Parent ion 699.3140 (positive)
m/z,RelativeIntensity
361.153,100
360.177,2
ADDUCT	[2M+Na]+
FORMULA	C20H22N2O3
PRECURSOR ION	C40H44N4NaO6+
FRAGMENTS	361.153 C20H22N2NaO3+
INSTRUMENT	Bruker timsTOF Pro 2
COLLISION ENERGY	20 eV
CCS	261.8
